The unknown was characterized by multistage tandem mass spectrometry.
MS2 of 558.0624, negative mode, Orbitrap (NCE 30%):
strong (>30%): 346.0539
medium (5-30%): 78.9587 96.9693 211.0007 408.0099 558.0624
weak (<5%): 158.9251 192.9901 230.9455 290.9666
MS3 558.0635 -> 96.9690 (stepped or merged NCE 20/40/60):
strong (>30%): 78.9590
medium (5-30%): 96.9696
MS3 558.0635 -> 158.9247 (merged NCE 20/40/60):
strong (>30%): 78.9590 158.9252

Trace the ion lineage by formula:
C15H22N5O14P2- -(C15H20N5O10P)-> H2O4P-
C15H22N5O14P2- -(C15H21N5O8)-> HO6P2-
adduct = [M-H]-
formula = C15H23N5O14P2
class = Nucleosides, nucleotides, and analogues > Purine nucleotides > Purine ribonucleotides
np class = Carbohydrates; Nucleosides
smiles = Nc1ncnc2c1ncn2C1OC(COP(=O)(O)OP(=O)(O)OCC(O)C(O)C(O)C=O)C(O)C1O
name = Adenosine 5'-diphosphoribose
